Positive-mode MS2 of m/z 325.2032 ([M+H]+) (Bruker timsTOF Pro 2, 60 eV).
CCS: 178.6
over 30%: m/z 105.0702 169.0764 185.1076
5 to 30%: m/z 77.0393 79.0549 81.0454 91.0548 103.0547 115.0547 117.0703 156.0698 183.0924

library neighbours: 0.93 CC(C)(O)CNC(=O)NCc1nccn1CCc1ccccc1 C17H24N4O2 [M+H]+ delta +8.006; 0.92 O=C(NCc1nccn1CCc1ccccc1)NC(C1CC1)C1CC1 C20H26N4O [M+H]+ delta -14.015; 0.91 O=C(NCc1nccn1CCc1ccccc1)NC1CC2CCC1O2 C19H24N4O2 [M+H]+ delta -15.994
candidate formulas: C19H24N4O (+2.8 ppm), C9H25FN10S (-2.8 ppm), C14H24F4N4 (+6.8 ppm); 23 CHNOPSFCl formulas within 10 ppm
formula: C19H24N4O
diagnostic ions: 91.0548 = benzyl/tropylium; 77.0393 = phenyl
groups: urea; benzene ring; imidazole; alkyne
smiles: C(#C)C(NC(=O)NCc1nccn1CCc1ccccc1)C(C)C
name: 3-(4-methylpent-1-yn-3-yl)-1-{[1-(2-phenylethyl)-1H-imidazol-2-yl]methyl}urea
